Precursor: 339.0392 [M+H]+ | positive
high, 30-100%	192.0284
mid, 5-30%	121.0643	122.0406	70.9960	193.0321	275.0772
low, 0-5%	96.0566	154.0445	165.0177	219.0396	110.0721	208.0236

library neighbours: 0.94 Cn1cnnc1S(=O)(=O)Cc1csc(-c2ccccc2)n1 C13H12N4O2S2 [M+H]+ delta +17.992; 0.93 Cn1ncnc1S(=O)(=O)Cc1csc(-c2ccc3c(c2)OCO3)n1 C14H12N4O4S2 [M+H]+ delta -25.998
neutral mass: 338.0307
formula: C13H11FN4O2S2
precursor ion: C13H12FN4O2S2+
fragments: 192.0284 C10H7FNS+
name: 5-{[2-(2-fluorophenyl)-1,3-thiazol-4-yl]methanesulfonyl}-1-methyl-1H-1,2,4-triazole
smiles: c1(F)ccccc1-c1nc(CS(=O)(=O)c2ncnn2C)cs1
instrument: Bruker timsTOF Pro 2
collision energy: 40 eV
ccs: 166.9
